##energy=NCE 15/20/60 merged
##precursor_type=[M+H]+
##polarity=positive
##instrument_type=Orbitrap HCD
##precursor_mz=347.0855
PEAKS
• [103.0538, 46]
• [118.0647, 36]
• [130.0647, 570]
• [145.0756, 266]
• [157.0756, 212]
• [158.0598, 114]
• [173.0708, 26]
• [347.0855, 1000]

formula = C17H15FN2O3S
groups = sulfonamide, benzene ring, pyridine, furan, aryl fluoride
smiles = c1coc(-c2ncccc2CNS(=O)(=O)c2ccc(F)cc2C)c1
